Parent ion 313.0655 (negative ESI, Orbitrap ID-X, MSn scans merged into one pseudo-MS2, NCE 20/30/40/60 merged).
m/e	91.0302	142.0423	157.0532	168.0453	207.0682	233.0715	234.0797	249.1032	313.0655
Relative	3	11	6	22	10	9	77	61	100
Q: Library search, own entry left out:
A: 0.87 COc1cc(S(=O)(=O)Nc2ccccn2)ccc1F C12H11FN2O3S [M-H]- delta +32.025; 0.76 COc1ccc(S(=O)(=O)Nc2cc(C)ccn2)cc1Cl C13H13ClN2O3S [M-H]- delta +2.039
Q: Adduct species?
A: [M-H]-
Q: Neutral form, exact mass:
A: 314.0725
Q: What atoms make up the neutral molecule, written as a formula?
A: C16H14N2O3S
Q: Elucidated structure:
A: COc1ccc2cc(S(=O)(=O)Nc3ccccn3)ccc2c1
Q: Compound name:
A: 6-methoxy-N-(2-pyridinyl)-2-naphthalenesulfonamide
